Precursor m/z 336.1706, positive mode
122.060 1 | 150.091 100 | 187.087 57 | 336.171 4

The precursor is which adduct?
[M+H]+
Formulas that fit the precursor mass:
C20H21N3O2 (-0.2 ppm), C14H26ClF4NO (-1.7 ppm), C15H22ClN7 (+2.4 ppm), C13H18FN9O (+4.4 ppm); 18 CHNOPSFCl formulas within 5 ppm
Molecular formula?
C20H21N3O2
Fragment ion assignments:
187.087 C11H11N2O+; 150.091 C9H12NO+
Propose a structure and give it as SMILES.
CCOc1ccc(N2CC(c3nc4ccc(C)cc4[nH]3)CC2=O)cc1
Which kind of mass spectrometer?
Orbitrap ID-X
CE:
NCE 30
